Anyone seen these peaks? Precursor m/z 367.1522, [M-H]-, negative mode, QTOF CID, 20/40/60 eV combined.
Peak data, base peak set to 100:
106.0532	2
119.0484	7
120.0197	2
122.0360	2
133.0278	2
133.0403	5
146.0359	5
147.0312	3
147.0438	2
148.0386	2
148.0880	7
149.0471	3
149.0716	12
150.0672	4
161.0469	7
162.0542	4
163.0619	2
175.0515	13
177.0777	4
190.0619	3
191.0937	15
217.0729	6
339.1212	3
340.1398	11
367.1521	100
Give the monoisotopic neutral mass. 368.1597. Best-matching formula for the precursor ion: C18H19N6O3-. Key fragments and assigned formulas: 217.0729 C10H9N4O2-, 191.0937 C9H11N4O-, 175.0515 C9H7N2O2-, 161.0469 C7H5N4O-, 149.0716 C8H9N2O-, 146.0359 C7H4N3O-, 133.0403 C7H5N2O-, 119.0484 C8H7O-. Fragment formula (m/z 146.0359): C7H4N3O-. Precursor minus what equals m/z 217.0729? C8H10N2O. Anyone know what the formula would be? C18H20N6O3. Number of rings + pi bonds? 12. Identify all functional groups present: amide, aniline nitrogen, benzene ring, pyrimidine. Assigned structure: CCN(CC(=O)Nc1ccc(NC(C)=O)cc1)c1ncnc2onc(C)c12.
